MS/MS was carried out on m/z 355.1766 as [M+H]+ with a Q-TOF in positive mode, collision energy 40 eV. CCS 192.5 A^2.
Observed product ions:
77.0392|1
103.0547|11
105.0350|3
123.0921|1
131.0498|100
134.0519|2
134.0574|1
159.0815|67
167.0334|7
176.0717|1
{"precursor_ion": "C19H23N4O3+", "diagnostic_ions": "105.0350 = benzoyl", "formula": "C19H22N4O3", "rdbe": "11", "groups": "carboxylic acid; amide; benzene ring; piperidine", "smiles": "O=C(O)c1cn(C2CCN(C(=O)c3ccc(C4CCC4)cc3)CC2)nn1"}
